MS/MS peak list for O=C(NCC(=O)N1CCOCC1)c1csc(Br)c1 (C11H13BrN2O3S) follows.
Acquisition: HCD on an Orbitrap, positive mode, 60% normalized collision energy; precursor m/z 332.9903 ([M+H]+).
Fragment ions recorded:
TALL: m/z 88.0753 [C4H10NO+] / 188.9003 [C5H2BrOS+]
MEDIUM: m/z 70.0648 [C4H8N+] / 81.9868 [C4H2S+]
SHORT: m/z 99.9974 / 100.0754 [C5H10NO+] / 160.9053 [C4H2BrS+]
